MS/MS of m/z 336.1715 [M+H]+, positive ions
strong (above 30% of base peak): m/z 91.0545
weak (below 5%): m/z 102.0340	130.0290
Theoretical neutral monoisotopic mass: 335.1634. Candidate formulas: C20H21N3O2 (+2.5 ppm), C10H22FN9OS (-2.9 ppm), C15H27FNO4P (-5.8 ppm), C14H26ClN3O4 (+9.1 ppm); 37 CHNOPSFCl formulas within 10 ppm. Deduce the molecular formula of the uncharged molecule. C20H21N3O2. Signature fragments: 91.0545 = benzyl/tropylium. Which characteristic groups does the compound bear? amide, alcohol, tertiary amine, nitrile, benzene ring, pyrrolidine. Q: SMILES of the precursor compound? C(=O)(NCC1CC(O)CN1Cc1ccccc1)c1ccc(C#N)cc1. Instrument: Bruker timsTOF Pro 2. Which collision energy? 60 eV. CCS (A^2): 183.2.
